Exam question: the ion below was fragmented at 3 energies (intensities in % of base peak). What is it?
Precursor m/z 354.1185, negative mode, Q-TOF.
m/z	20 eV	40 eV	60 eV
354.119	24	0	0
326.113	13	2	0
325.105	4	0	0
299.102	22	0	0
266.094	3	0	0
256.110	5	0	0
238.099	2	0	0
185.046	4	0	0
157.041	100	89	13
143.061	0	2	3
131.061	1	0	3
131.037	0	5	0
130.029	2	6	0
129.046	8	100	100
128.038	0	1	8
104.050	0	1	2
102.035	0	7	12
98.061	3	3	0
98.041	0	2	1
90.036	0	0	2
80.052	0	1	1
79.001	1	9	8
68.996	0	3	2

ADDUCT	[M-H]-
FRAGMENTS	102.035 C7H4N-
FORMULA	C15H16F3N5O2
NAME	rac-1-[(2R,3R)-3-methyl-2-(trifluoromethyl)morpholin-4-yl]-2-[4-(1H-1,2,3,4-tetrazol-1-yl)phenyl]ethan-1-one
SMILES	CC1C(C(F)(F)F)OCCN1C(=O)Cc1ccc(-n2cnnn2)cc1
